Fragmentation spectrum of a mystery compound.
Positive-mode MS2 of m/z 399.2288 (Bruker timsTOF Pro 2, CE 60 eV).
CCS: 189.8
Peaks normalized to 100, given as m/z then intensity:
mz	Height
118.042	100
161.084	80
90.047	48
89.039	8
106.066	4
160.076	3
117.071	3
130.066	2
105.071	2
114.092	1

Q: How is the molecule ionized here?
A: [M+H]+
Q: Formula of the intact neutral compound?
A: C23H30N2O4
Q: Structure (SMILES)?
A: COc1ccc(OCCNC(=O)c2ccc(CN3CC(C)OC(C)C3)cc2)cc1
